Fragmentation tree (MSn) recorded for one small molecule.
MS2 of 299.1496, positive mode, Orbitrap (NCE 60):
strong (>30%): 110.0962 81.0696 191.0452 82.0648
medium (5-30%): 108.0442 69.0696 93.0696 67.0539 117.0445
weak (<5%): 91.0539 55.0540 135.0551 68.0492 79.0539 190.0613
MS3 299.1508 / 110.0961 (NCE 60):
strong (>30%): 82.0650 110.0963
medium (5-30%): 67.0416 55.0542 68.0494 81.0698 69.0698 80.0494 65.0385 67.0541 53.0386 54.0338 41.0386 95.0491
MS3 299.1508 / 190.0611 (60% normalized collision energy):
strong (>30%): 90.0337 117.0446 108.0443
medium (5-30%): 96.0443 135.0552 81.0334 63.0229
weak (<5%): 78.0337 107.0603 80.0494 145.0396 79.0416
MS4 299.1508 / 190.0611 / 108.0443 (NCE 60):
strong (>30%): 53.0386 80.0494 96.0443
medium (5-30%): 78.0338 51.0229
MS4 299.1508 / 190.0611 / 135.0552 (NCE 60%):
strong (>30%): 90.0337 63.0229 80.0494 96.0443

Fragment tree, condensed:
C16H19N4O2+, minus C9H7N3O2 gives C7H12N+
C16H19N4O2+, minus C7H11N gives C9H8N3O2+, minus C3H2N2O gives C6H6NO+
C16H19N4O2+, minus C7H11N gives C9H8N3O2+, minus C2HNO gives C7H7N2O+
Q: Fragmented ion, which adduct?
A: [M+H]+
Q: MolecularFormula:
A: C16H18N4O2
Q: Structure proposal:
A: O=C(NC12CCCC1NCC2)c1coc(-c2ccccn2)n1
